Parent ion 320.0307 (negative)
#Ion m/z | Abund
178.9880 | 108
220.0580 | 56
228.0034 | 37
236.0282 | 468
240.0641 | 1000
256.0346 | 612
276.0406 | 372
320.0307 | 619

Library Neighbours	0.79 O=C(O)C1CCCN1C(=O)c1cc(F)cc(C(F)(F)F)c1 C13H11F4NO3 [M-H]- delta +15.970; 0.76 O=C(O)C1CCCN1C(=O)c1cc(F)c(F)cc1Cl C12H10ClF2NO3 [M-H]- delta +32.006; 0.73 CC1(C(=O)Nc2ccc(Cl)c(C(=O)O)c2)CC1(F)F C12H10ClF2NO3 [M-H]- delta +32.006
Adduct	[M-H]-
Neutral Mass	321.0380
Formula	C13H11ClF3NO3
Precursor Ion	C13H10ClF3NO3-
Smiles	O=C(O)C1CCCN1C(=O)c1cc(Cl)cc(C(F)(F)F)c1
Instrument	Bruker timsTOF Pro 2
Collision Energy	20 eV
Ccs	176.6
